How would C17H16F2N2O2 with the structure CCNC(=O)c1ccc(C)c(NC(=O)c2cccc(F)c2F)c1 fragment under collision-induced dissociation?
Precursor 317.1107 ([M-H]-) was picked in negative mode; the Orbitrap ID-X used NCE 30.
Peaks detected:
peak 41.9982 3; peak 93.0143 2; peak 106.0660 26; peak 113.0207 49; peak 132.0454 28; peak 203.0828 100
